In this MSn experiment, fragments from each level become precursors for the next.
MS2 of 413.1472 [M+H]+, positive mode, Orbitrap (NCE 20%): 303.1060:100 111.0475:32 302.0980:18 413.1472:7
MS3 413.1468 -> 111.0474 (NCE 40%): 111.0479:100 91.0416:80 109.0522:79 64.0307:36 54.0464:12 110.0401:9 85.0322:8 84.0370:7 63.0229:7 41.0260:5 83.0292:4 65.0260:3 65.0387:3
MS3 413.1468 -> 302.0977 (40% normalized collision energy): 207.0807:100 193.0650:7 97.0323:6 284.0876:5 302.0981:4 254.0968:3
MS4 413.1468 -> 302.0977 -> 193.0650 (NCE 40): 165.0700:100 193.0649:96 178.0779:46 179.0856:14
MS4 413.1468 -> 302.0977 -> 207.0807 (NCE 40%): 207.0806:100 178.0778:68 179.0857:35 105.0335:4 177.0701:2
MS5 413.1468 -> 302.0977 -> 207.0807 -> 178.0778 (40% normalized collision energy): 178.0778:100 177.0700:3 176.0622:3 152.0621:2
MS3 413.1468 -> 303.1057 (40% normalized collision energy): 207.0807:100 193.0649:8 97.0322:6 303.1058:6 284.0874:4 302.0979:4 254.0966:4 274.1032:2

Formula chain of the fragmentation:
C26H19F2N2O+ -(C20H13FNO)-> C6H6FN+
C26H19F2N2O+ -(C6H6FN)-> C20H13FNO+ -(C6H4FN)-> C14H9O+
C26H19F2N2O+ -(C6H6FN)-> C20H13FNO+ -(C5H2FN)-> C15H11O+ -(CHO)-> C14H10+
C26H19F2N2O+ -(C6H5FN)-> C20H14FNO+
{"formula": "C26H18F2N2O", "smiles": "O=C1c2ccccc2C(Cc2ccnc(F)c2)(Cc2ccnc(F)c2)c2ccccc21"}
